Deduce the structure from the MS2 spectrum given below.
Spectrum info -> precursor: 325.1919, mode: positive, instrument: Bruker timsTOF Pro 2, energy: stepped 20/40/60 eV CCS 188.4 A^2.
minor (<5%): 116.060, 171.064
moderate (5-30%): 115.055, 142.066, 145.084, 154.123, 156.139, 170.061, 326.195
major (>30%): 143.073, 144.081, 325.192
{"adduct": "[M+H]+", "neutral_mass": "324.1838", "precursor_ion": "C20H25N2O2+", "fragments": "170.061 C11H8NO+; 154.123 C9H16NO+; 144.081 C10H10N+; 143.073 C10H9N+; 142.066 C10H8N+", "formula": "C20H24N2O2", "rdbe": "10", "groups": "amide, benzene ring, pyridine, pyrrolidine", "smiles": "c1ccc2cc(CC(=O)N3CCC(C4CCOCC4)C3)cnc2c1"}
